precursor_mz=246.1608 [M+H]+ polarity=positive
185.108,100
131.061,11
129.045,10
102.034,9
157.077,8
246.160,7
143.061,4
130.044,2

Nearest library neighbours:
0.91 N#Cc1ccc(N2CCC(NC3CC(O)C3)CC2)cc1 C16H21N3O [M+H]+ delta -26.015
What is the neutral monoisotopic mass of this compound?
245.1528
Formula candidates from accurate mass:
C11H20FN3O2 (-1.8 ppm), C14H19N3O (+2.9 ppm), C12H24NO2P (-3.8 ppm), C9H19F4N3 (+8.2 ppm); 6 CHNOPSFCl formulas within 10 ppm
What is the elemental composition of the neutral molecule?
C14H19N3O
Parent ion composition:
C14H20N3O+
For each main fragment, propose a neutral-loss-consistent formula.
185.108 C12H13N2+; 131.061 C8H7N2+; 129.045 C8H5N2+
Name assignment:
4-{4-[(2-hydroxyethyl)amino]piperidin-1-yl}benzonitrile
What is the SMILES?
N#Cc1ccc(N2CCC(NCCO)CC2)cc1
Instrument:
Bruker timsTOF Pro 2
Collision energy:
20/40/60 eV combined
Collision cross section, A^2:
164.7
